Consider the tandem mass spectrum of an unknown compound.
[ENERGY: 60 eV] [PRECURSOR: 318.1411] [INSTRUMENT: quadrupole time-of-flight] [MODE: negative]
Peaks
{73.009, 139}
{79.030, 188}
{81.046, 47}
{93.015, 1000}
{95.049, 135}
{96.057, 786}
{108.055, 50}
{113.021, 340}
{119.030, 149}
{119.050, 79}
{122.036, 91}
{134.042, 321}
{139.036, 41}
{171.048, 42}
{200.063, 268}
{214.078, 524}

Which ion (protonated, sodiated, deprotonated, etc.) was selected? [M-H]-. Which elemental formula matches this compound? C17H19F2N3O. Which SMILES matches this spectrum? Cc1cnn(CC2CC2)c1NC(=O)CCc1cc(F)ccc1F.
